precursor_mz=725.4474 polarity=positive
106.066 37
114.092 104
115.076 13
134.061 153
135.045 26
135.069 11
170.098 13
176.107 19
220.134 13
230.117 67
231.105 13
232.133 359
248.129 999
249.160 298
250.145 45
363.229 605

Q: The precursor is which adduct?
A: [2M+H]+
Q: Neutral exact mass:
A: 362.2206
Q: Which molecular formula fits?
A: C20H30N2O4
Q: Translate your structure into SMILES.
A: N1(Cc2ccc(C(=O)NC(C)(C)CCC(=O)O)cc2)CC(C)OC(C)C1
Q: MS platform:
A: Bruker timsTOF Pro 2
Q: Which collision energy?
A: 60 eV
Q: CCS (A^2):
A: 264.3
